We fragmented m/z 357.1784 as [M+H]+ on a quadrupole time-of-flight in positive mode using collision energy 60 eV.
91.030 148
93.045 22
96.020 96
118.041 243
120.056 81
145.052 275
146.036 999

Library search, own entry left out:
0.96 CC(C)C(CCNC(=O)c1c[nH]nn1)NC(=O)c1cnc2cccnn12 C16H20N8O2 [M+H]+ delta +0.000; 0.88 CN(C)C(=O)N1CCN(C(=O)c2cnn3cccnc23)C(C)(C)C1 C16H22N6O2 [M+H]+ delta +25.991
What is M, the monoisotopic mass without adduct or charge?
356.1709
Formulas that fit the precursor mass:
C16H20N8O2 (+0.6 ppm), C10H26Cl2N10 (-2.2 ppm), C14H33N2O2PS2 (-2.8 ppm), C11H26FN6O4P (-7.3 ppm); 56 CHNOPSFCl formulas within 10 ppm
Chemical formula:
C16H20N8O2
Elemental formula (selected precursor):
C16H21N8O2+
Major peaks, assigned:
146.036 C7H4N3O+, 145.052 C7H5N4+, 118.041 C6H4N3+
Best-matching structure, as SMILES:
CC(C)(C)C(CNC(=O)c1c[nH]nn1)NC(=O)c1cnc2cccnn12
